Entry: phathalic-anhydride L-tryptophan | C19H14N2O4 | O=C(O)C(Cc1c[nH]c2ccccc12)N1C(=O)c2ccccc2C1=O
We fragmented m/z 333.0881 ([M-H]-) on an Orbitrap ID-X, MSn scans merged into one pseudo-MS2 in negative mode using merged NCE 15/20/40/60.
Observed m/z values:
(102.035, 2)
(105.035, 3)
(116.050, 4)
(132.045, 15)
(159.033, 34)
(160.040, 100)
(333.088, 4)
